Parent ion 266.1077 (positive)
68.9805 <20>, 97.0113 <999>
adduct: [M+H]+
formula: C11H15N5OS
smiles: CN(C)C(=O)NCc1cn(Cc2cccs2)nn1
instrument: Bruker timsTOF Pro 2
collision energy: 60 eV
ccs: 160.6
